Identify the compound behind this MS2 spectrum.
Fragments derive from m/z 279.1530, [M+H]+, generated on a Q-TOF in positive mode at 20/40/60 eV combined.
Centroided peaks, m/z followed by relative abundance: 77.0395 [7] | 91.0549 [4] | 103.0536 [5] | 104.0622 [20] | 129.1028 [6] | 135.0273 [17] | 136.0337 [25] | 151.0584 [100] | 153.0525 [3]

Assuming [M+H]+, subtracting the adduct gives 279.1530 - 1.0073 = 278.1457 Da for the neutral.
10 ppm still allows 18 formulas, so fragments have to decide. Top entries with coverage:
C15H22N2OS +1.6 ppm, 98%
C12H20F2N2O3 +5.5 ppm, 79%
C8H19FN8S +7.1 ppm, 87%
Note: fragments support C15H22N2OS best. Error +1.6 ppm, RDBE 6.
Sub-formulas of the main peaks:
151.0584 C9H11S+, loss of C6H12N2O
136.0337 C8H8S+, loss of C7H15N2O
135.0273 C8H7S+, loss of C7H16N2O
129.1028 C6H13N2O+, loss of C9H10S
104.0622 C8H8+, loss of C7H15N2OS
103.0536 C8H7+, loss of C7H16N2OS
77.0395 C6H5+, loss of C9H18N2OS; phenyl
Proposed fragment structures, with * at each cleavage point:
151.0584 *C(C)c1ccc(SC)cc1
129.1028 *NC(=O)NC1CCCC1
104.0622 *c1ccc(C(*)C)cc1
103.0536 *c1ccc(C(*)C)cc1
Assigned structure CSc1ccc(C(C)NC(=O)NC2CCCC2)cc1; molecular formula C15H22N2OS.
The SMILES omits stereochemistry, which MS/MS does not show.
